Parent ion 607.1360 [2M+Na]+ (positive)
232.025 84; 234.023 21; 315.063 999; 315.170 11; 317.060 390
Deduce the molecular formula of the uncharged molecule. C13H13ClN4O2. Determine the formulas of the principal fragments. 232.025 C9H8ClN3NaO+. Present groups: urea; benzene ring; aryl chloride. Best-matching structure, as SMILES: O=C(NCc1nc(-c2cccc(Cl)c2)no1)NC1CC1. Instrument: Bruker timsTOF Pro 2. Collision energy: 40 eV. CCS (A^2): 225.8.
